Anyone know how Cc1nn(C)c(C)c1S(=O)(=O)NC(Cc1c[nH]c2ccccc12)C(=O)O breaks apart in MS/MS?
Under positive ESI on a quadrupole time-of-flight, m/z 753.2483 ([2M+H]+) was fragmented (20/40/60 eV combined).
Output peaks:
mz,intensity,formula
130.065,96,C9H8N+
157.076,59,C10H9N2+
159.092,592,C10H11N2+
173.038,311,C6H9N2O2S+
203.081,208,C11H11N2O2+
331.122,52,C16H19N4O2S+
377.128,999,C17H21N4O4S+
